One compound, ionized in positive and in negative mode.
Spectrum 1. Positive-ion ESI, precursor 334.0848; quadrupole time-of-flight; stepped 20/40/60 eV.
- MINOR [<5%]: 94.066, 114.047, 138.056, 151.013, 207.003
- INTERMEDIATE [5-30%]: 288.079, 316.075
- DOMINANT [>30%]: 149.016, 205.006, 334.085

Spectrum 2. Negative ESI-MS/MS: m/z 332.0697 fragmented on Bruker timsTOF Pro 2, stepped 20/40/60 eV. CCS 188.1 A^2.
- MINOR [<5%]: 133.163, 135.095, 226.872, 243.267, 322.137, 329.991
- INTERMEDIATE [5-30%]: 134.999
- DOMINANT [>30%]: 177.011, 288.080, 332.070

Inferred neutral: 333.0775 from 334.0848 as [M+H]+; 333.0770 from 332.0697 as [M-H]-
Formula: C17H16ClNO4
Fragments: from the [M+H]+ precursor, 316.075 C17H15ClNO3+, 288.079 C16H15ClNO2+, 205.006 C11H6ClO2+, 149.016 C9H6Cl+, 114.047 C9H6+
Smiles: c1(C(=O)N2CCCC(C(=O)O)C2)ccc(-c2ccccc2Cl)o1
Name: 1-[5-(2-chlorophenyl)furan-2-carbonyl]piperidine-3-carboxylic acid
